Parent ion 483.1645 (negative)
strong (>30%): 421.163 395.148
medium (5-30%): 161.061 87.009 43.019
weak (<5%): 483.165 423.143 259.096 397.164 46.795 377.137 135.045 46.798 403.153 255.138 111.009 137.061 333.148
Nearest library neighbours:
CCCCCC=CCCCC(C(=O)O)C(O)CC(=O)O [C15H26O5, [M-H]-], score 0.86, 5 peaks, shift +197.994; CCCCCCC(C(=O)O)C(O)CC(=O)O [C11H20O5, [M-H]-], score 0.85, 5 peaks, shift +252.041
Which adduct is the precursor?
[M-H]-
Which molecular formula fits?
C26H28O9
Which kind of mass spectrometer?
Orbitrap ID-X
CE:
NCE 20
